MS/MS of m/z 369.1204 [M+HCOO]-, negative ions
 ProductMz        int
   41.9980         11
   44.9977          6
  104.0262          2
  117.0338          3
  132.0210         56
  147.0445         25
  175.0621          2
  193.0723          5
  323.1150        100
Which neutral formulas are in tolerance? C17H16N4O3 (-0.1 ppm), C16H24Cl2F2 (-0.4 ppm), C9H20N6O5S (+1.9 ppm), C12H25ClN4S2 (+4.0 ppm), C10H13FN10O2 (+4.6 ppm); 25 CHNOPSFCl formulas within 5 ppm
Top-ranked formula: C17H16N4O3
Assigned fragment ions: 323.1150 C17H15N4O3-; 147.0445 C9H7O2-; 41.9980 CNO-
Are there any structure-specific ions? 41.9980 = cyanate
Please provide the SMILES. COc1cccc2cc(C(=O)NC3CN(c4cnccn4)C3)oc12
Which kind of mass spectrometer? Orbitrap ID-X
Collision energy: stepped or merged NCE 15/20/60
